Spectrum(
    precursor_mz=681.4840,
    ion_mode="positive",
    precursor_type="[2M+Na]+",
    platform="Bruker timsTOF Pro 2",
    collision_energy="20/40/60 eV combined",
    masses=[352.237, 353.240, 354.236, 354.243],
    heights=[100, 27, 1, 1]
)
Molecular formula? C20H31N3O. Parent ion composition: C40H62N6NaO2+.
